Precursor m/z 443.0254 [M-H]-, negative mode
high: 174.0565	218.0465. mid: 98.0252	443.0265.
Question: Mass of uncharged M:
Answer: 444.0321
Question: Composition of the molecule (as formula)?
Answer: C20H17BrN2O5
Question: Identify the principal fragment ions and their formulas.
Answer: 218.0465 C11H8NO4-, 174.0565 C10H8NO2-, 98.0252 C4H4NO2-
Question: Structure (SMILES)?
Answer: Cc1cc(Br)ccc1NC(=O)COC(=O)c1ccc(N2C(=O)CCC2=O)cc1
Question: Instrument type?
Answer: Bruker timsTOF Pro 2
Question: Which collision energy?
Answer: stepped 20/40/60 eV
Question: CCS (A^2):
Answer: 208.9
